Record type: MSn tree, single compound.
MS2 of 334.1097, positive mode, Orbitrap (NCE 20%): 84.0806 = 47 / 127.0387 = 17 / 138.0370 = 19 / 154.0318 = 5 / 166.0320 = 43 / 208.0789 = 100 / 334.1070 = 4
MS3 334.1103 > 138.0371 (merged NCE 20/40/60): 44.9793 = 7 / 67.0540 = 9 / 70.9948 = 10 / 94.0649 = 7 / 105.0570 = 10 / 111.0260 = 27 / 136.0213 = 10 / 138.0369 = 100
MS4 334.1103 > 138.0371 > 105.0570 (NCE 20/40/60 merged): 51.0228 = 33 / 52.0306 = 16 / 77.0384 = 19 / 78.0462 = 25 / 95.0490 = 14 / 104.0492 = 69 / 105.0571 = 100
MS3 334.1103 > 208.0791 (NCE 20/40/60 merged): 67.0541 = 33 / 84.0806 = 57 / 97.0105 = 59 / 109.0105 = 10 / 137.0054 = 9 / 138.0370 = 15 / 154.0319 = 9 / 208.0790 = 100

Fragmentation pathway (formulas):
C17H20NO4S+ -(C10H12O4)-> C7H8NS+ -(HS)-> C7H7N+
C17H20NO4S+ -(C6H6O3)-> C11H14NOS+
Which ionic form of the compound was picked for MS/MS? [M+H]+
What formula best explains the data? C17H19NO4S
Report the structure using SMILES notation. c1(C)cc(OC2CCN(C(=O)Cc3ccsc3)CC2)cc(=O)o1
